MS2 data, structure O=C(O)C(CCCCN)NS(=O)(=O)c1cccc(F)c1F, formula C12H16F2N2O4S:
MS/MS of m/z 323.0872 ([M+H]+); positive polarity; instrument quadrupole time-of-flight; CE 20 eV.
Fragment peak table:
productMz <- c(260.055, 277.082, 323.087, 84.081, 279.078, 262.052)
height <- c(100, 77, 57, 34, 6, 5)
Ion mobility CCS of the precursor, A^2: 169.7
